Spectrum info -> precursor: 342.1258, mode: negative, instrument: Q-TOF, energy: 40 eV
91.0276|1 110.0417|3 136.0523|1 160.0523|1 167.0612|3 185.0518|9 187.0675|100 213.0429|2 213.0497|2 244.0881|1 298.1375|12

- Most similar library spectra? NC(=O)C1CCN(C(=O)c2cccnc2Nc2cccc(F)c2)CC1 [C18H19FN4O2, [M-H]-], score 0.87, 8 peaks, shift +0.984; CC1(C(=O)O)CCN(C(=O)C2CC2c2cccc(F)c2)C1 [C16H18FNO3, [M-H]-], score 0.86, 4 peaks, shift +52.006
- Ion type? [M-H]-
- Formulas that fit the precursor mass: C18H18FN3O3 (-0.4 ppm), C12H26ClN3O4S (-0.5 ppm), C10H19F2N5O6 (+8.0 ppm); 60 CHNOPSFCl formulas within 10 ppm
- What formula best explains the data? C18H18FN3O3
- NEUTRAL_LOSSES: CO2 (carbon dioxide) to 298.1375
- Does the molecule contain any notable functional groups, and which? carboxylic acid; amide; aniline nitrogen; benzene ring; pyridine; piperidine; aryl fluoride
- Deduced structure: O=C(O)C1CCN(C(=O)c2cccnc2Nc2cccc(F)c2)CC1
